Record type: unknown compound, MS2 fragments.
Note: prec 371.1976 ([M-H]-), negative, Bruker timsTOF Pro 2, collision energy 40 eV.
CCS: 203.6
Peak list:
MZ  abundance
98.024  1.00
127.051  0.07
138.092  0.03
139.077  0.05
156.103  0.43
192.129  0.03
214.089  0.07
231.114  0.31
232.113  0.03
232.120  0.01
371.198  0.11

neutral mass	372.2049
precursor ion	C21H27N2O4-
fragments	231.114 C13H15N2O2-, 156.103 C8H14NO2-, 98.024 C4H4NO2-
formula	C21H28N2O4
rdbe	9
groups	carboxylic acid; amide; lactam; benzene ring
smiles	C1(C(=O)NC2CCCCCC2C(=O)O)CC(=O)N(C(C)c2ccccc2)C1
